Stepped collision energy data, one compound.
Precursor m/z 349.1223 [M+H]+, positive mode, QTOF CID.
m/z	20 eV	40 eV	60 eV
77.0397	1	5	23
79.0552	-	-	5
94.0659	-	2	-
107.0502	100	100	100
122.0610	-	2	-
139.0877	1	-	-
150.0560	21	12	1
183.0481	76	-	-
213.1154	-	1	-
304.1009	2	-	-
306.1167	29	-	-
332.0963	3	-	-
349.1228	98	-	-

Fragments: 183.0481 C9H11O2S+; 150.0560 C8H8NO2+; 107.0502 C7H7O+; 77.0397 C6H5+
Formula: C17H20N2O4S
Name: 2-(cyclopropylmethyl)-N-{[4-(ethanesulfonyl)phenyl]methyl}-1,3-oxazole-4-carboxamide
Smiles: CCS(=O)(=O)c1ccc(CNC(=O)c2coc(CC3CC3)n2)cc1
